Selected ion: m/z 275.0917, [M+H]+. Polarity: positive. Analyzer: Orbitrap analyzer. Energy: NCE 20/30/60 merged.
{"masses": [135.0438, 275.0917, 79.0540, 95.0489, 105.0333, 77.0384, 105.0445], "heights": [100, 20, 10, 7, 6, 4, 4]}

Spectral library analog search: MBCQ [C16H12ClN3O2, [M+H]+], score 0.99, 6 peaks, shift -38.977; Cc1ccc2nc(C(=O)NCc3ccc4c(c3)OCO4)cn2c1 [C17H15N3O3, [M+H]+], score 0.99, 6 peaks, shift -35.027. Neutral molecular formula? C15H14O5. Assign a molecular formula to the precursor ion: C15H15O5+. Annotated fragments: 135.0438 C8H7O2+; 105.0333 C7H5O+; 95.0489 C6H7O+; 79.0540 C6H7+; 77.0384 C6H5+. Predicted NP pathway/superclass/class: Shikimates and Phenylpropanoids > Styrylpyrones > Kavalactones and derivatives. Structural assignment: COc1cc(CCc2ccc3c(c2)OCO3)oc(=O)c1. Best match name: 6-[2-(1,3-benzodioxol-5-yl)ethyl]-4-methoxypyran-2-one.
